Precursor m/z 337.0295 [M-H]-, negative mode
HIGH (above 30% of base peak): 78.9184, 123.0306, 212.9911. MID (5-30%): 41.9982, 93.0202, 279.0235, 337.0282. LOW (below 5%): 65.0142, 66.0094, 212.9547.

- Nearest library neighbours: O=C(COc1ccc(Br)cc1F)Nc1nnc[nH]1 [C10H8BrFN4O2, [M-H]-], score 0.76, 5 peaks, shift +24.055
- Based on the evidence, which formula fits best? C13H15BrN4O2
- Fragment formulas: 279.0235 C11H12BrN4-, 212.9911 C9H10BrO-, 123.0306 C4H3N4O-, 78.9184 Br-, 41.9982 CNO-
- Which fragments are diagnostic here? 78.9184 = bromide; 41.9982 = cyanate
- Enter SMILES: CC(C)c1ccc(OCC(=O)Nc2ncn[nH]2)c(Br)c1
- Which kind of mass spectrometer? Orbitrap ID-X, MSn scans merged into one pseudo-MS2
- CE: NCE 20/30/40/60 merged
